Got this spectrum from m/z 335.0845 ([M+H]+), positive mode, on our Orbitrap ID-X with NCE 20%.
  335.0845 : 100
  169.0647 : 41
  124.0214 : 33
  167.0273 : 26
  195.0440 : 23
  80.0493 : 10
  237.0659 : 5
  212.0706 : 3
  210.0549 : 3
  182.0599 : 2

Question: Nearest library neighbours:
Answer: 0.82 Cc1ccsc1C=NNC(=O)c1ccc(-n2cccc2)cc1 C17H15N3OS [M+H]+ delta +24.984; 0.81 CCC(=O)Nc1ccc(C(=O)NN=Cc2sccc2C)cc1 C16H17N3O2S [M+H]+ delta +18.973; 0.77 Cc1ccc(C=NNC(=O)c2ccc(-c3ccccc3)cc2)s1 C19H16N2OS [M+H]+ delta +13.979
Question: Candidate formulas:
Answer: C17H16FO4P (+0.6 ppm), C19H14N2O2S (-1.1 ppm), C13H17Cl2FN4O (+2.6 ppm), C14H17F2O5P (-2.8 ppm), C10H14N4O9 (+3.4 ppm); 50 CHNOPSFCl formulas within 5 ppm
Question: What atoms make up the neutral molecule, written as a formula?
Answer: C19H14N2O2S
Question: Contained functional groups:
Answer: amide, benzene ring, furan, thiophene
Question: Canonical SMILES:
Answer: c12ccccc1ccc1oc(C(=O)NN=Cc3sccc3C)cc12
